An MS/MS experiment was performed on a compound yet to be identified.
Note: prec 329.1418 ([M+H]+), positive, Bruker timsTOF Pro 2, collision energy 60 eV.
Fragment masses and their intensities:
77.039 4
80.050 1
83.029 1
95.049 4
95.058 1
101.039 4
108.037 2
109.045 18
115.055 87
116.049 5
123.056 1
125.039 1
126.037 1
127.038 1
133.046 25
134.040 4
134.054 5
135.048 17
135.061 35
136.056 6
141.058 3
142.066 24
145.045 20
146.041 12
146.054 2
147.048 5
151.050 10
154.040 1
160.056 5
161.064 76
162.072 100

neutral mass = 328.1336
precursor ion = C17H18FN4O2+
fragments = 162.072 C10H9FN+; 161.064 C10H8FN+; 115.055 C9H7+
diagnostic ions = 109.045 = fluorobenzyl
formula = C17H17FN4O2
rdbe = 11
groups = amide, benzene ring, indole, aryl fluoride
smiles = Cc1n[nH]c(=O)c(C(=O)NCCc2c[nH]c3ccc(F)cc23)c1C
